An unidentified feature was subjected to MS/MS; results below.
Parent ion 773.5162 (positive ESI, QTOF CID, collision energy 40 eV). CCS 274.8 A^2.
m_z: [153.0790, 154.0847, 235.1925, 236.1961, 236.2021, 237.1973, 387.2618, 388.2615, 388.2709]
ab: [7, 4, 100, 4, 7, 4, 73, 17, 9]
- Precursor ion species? [2M+H]+
- Assigned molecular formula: C19H30N8O
- Contained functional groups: urea, piperidine
- What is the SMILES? CC(NC(=O)N1CCCC(c2n[nH]c(C3CCCCC3)n2)C1)c1nncn1C
- Name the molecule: 3-(5-cyclohexyl-1H-1,2,4-triazol-3-yl)-N-[1-(4-methyl-4H-1,2,4-triazol-3-yl)ethyl]piperidine-1-carboxamide
